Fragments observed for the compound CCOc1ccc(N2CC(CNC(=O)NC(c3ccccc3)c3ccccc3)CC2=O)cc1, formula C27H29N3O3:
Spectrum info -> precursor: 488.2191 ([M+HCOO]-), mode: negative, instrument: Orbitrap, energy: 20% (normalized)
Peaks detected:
44.998[100]; 208.077[10] (C14H10NO-); 233.130[79] (C13H17N2O2-); 442.216[13] (C27H28N3O3-)
